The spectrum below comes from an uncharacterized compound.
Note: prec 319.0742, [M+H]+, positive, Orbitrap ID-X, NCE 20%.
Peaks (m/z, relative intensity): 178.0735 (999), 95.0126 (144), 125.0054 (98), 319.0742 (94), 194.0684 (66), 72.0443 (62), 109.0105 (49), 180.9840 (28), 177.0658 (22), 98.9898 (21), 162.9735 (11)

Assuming [M+H]+, what neutral mass results? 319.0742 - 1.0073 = 318.0669 Da.
Even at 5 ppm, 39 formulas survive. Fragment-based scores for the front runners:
C10H15ClN6O2S +1.1 ppm, 97%
C15H14N2O4S -1.6 ppm, 97%
C9H15N6O3PS +1.7 ppm, 97%
C12H12F2N2O6 +1.8 ppm, 86%
C14H12FN4O2P -4.0 ppm, 84%
Equal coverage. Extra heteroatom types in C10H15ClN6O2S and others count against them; C15H14N2O4S stands (-1.6 ppm, RDBE 10).
Interpreting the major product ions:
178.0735 C9H10N2O2+, loss of C6H5O2S
125.0054 C6H5OS+, loss of C9H10N2O3
Which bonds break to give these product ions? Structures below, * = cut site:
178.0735 *c1nc(-c2ccco2)oc1N(C)C
Structure: c1ccc(-c2nc(S(=O)(=O)c3ccccc3)c(N(C)C)o2)o1 (C15H14N2O4S).
